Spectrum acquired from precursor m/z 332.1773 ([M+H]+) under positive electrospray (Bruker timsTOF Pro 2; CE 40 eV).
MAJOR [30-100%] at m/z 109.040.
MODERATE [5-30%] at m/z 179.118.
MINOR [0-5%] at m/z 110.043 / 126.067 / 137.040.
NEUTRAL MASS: 331.1696
FORMULA: C18H22FN3O2
FRAGMENTS: 179.118 C10H15N2O+; 137.040 C8H6FO+
SMILES: CCC(CC)n1nc(C(=O)NC2COc3cccc(F)c32)cc1C
